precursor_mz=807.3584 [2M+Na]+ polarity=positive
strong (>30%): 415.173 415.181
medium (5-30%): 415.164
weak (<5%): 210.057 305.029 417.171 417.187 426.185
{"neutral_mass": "392.1848", "formula": "C22H24N4O3", "instrument": "Bruker timsTOF Pro 2", "collision_energy": "60 eV", "ccs": "275.7"}
